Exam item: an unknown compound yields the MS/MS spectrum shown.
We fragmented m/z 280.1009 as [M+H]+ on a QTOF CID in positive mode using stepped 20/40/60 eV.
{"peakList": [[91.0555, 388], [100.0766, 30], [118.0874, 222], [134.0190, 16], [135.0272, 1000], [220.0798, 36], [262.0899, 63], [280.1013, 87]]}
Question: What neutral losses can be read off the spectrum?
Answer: H2O (water) to 262.0899; C2H4O2 (acetic acid) to 220.0798
Question: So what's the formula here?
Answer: C14H17NO3S
Question: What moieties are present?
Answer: carboxylic acid, amide, thioether, benzene ring
Question: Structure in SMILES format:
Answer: CCN(CCC(=O)O)C(=O)C1CSc2ccccc21
Question: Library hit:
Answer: 3-[1-(2,3-dihydro-1-benzothiophen-3-yl)-N-ethylformamido]propanoic acid
